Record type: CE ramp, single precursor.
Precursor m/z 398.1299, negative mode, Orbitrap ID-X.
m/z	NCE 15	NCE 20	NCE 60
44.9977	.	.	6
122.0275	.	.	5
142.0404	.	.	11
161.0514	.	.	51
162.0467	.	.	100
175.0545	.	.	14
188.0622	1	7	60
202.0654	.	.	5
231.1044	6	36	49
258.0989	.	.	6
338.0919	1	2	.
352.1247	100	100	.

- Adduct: [M+HCOO]-
- Determine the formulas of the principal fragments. 352.1247 C15H19FN5O2S-, 175.0545 C6H11N2O2S-
- Based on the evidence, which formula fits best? C15H20FN5O2S
- Propose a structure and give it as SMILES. c12ncnc(N3CCN(S(=O)(=O)NC(C)C)CC3)c1cccc2F
